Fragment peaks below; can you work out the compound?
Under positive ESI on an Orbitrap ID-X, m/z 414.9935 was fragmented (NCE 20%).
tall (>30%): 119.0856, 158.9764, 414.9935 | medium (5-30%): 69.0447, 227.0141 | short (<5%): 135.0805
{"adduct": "[M+H]+", "formula": "C18H14Cl4N2O", "name": "Isoconazole", "smiles": "Clc1ccc(C(Cn2ccnc2)OCc2c(Cl)cccc2Cl)c(Cl)c1"}
